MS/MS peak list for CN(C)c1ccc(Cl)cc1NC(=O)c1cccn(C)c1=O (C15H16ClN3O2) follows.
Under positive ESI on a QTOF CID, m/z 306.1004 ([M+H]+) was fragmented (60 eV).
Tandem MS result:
STRONG, > 30 %: 136.040 [C7H6NO2+]; 78.034 [C5H4N+]; 108.045 [C6H6NO+] | MEDIUM, 5–30 %: 80.050 [C5H6N+]; 94.066 [C6H8N+]; 106.029 [C6H4NO+]; 122.061 | WEAK, ≤ 5 %: 93.058 [C6H7N+]
Ion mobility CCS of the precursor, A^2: 168.5
